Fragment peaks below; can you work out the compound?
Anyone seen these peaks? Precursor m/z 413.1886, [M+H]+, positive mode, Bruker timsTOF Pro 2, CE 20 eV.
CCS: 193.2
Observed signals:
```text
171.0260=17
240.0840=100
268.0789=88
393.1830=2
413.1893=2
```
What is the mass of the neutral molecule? 412.1810
State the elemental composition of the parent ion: C20H27F2N2O5+
Interpreted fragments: 268.0789 C13H12F2NO3+; 240.0840 C12H12F2NO2+; 171.0260 C8H5F2O2+
Calculated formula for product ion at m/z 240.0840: C12H12F2NO2+
Proposed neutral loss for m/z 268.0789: C7H15NO2
What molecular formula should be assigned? C20H26F2N2O5
rdbe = 8
Which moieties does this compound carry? amide; alcohol; methoxy; benzene ring; piperidine; pyrrolidine
What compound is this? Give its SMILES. COCC1(O)CCN(C(=O)C2CCCN2C(=O)c2ccccc2OC(F)F)CC1
